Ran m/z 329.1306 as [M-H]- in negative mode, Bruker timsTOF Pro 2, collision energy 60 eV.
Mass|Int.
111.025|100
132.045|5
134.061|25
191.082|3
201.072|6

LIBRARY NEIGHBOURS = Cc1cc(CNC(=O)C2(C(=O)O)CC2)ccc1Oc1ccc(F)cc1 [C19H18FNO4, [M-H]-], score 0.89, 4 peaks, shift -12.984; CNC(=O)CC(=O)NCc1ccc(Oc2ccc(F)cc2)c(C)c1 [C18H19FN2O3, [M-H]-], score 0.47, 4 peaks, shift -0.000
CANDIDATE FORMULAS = C11H27N2O5PS (+0.1 ppm), C18H19FN2O3 (-0.3 ppm), C12H27ClN2O4S (-0.4 ppm), C13H23ClN6S (-4.4 ppm), C11H22N8S2 (-9.1 ppm); 60 CHNOPSFCl formulas within 10 ppm
FORMULA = C18H19FN2O3
GROUPS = amide; benzene ring; aryl fluoride
SMILES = O=C(C)NCC(=O)NCc1ccc(Oc2ccc(F)cc2)c(C)c1
